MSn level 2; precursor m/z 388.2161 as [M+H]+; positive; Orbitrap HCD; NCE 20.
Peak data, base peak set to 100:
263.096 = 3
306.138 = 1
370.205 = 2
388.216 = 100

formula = C20H29N5OS
smiles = Cc1scc2nc(C(=O)N3CCN(C4CCCCC4)CC3)nc(N(C)C)c12
name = 2-(4-CYCLOHEXYLPIPERAZINE-1-CARBONYL)-N,N,5-TRIMETHYLTHIENO[3,4-D]PYRIMIDIN-4-AMINE
